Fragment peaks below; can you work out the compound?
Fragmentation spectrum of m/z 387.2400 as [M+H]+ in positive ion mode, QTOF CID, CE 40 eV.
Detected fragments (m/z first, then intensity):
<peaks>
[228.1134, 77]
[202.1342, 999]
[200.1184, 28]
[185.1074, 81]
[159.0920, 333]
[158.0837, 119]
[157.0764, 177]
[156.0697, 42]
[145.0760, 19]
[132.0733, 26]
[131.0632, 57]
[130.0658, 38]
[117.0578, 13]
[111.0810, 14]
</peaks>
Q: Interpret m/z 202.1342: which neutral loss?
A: C9H15NO3
Q: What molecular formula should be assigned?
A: C21H30N4O3
Q: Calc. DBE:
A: 9
Q: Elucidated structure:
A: O=C(NC(COC)C1CCOCC1)N1CCN(c2cccc3[nH]ccc23)CC1
